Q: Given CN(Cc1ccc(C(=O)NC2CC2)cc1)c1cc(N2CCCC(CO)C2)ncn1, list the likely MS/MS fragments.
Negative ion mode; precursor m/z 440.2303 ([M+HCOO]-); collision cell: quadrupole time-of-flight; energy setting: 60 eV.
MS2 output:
83.051 5 C5H7O-
89.025 14
107.047 4
118.030 5 C7H4NO-
122.060 13 C7H8NO-
123.067 19 C5H7N4-
135.068 100 C6H7N4-
136.040 13
160.075 10 C10H10NO-
172.063 7
172.077 4 C11H10NO-
174.091 4 C11H12NO-
191.129 37
205.097 16
206.104 5
213.114 24 C12H13N4-
221.140 27 C11H17N4O-
281.176 20
296.153 17 C16H18N5O-
364.209 5
